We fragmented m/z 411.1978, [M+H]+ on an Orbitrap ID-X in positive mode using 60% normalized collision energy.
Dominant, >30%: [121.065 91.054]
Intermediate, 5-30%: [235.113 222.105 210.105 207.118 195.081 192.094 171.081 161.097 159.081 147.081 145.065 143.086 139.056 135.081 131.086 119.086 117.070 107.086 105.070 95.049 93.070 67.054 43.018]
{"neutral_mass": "410.1905", "precursor_ion": "C22H29F2O5+", "fragments": "235.113 C14H16FO2+; 121.065 C8H9O+; 91.054 C7H7+", "formula": "C22H28F2O5", "rdbe": "8", "class": "Lipids and lipid-like molecules > Steroids and steroid derivatives > Hydroxysteroids", "groups": "ketone; alcohol; steroid-type tetracycle", "smiles": "CC1CC2C3CC(F)C4=CC(=O)C=CC4(C)C3(F)C(O)CC2(C)C1(O)C(=O)CO"}
